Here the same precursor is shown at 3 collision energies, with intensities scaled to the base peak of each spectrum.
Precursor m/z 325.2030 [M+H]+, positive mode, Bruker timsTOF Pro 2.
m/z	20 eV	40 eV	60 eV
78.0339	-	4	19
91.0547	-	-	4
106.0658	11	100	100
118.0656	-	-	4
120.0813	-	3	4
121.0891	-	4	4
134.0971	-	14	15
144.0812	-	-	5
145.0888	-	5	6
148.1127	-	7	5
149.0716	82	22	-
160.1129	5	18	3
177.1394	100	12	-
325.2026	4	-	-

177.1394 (C11H17N2+) is most intense at low collision energy but is overtaken by 106.0658 (C7H8N+) at high collision energy.
Product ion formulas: 177.1394 C11H17N2+; 160.1129 C11H14N+; 149.0716 C8H9N2O+; 134.0971 C9H12N+; 106.0658 C7H8N+; 78.0339 C5H4N+. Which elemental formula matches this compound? C19H24N4O. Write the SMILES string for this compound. CC(NC(=O)N1Cc2ccccc2N(C)CC1C)c1ccccn1.
